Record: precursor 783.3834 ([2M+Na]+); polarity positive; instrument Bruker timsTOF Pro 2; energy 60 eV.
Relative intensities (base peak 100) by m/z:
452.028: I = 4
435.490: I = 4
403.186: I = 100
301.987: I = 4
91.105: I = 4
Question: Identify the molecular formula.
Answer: C20H24N6O2
